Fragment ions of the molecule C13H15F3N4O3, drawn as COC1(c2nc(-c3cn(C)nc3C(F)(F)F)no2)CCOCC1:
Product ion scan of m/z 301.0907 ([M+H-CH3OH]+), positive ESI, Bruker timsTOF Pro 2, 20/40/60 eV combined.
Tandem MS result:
strong (>30%): 271.080 203.054 156.038
medium (5-30%): 176.044 223.079 203.073 251.074 231.068 243.086 176.062 301.091
weak (<5%): 196.069 171.049 151.041 206.053 173.083
Ion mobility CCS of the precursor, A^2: 156.4
